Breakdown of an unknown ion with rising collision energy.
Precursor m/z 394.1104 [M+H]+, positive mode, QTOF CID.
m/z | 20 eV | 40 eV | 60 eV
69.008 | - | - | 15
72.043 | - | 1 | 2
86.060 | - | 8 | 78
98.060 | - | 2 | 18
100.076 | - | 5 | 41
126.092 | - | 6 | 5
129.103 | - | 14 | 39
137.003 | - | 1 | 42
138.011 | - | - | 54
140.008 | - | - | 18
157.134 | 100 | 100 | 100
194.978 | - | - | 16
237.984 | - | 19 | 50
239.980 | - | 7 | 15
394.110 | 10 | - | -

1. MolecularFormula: C17H20ClN5O2S
2. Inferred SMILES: c1ccc(Cl)cc1-c1nnc(NC(=O)N(C)C2CCN3CCOC2C3)s1
